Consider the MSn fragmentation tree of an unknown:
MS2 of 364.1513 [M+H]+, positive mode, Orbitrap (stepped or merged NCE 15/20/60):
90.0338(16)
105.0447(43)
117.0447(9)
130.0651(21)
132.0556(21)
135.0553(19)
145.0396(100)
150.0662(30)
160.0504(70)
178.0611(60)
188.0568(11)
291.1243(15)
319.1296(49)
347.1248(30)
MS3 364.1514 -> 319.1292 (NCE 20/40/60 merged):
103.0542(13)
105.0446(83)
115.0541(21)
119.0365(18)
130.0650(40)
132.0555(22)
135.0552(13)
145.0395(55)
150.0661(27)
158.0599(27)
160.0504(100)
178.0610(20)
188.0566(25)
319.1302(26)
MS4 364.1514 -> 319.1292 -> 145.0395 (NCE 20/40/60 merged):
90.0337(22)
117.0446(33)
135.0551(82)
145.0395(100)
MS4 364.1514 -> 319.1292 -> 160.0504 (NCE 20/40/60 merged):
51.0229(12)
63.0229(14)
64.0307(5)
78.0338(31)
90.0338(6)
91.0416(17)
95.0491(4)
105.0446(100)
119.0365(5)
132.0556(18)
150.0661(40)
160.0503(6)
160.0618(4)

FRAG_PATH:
C18H18N7O2+ -(CH3NO)-> C17H15N6O+ -(C9H10N4)-> C8H5N2O+
1. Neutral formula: C18H17N7O2
2. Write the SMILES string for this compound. NC(=O)C1Cc2ccccc2CN1C(=O)c1cccc(-n2nnnc2N)c1
